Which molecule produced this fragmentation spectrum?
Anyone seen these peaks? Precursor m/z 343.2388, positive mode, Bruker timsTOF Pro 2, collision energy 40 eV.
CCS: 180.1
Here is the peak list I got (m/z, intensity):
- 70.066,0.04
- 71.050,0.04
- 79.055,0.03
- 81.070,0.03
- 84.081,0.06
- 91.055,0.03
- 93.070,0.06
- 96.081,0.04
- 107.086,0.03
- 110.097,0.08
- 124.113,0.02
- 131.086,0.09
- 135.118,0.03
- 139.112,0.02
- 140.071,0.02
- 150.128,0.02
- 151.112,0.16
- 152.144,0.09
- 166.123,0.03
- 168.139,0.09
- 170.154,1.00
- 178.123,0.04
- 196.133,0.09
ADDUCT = [M+H]+
FORMULA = C21H30N2O2
SMILES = O=C(NCC1CCc2ccccc21)N1CCCC(C2CCCCO2)C1
